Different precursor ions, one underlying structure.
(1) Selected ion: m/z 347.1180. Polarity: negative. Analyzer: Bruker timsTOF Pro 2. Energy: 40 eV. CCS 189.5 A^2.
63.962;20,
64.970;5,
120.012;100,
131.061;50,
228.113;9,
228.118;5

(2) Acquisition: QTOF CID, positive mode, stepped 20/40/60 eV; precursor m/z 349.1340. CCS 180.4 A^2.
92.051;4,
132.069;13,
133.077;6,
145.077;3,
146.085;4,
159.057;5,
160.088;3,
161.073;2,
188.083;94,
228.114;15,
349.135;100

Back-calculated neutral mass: 348.1253 from 347.1180 as [M-H]-; 348.1267 from 349.1340 as [M+H]+.
formula: C16H20N4O3S
fragments: from the [M-H]- precursor, 228.113 C13H14N3O-; 131.061 C8H7N2-; 120.012 C3H6NO2S-; 64.970 HO2S-; 63.962 O2S-
smiles: Cc1ccc2ncc(C(=O)N3CCC(S(=O)(=O)NC4CC4)C3)n2c1
name: N-cyclopropyl-1-{6-methylimidazo[1,2-a]pyridine-3-carbonyl}pyrrolidine-3-sulfonamide
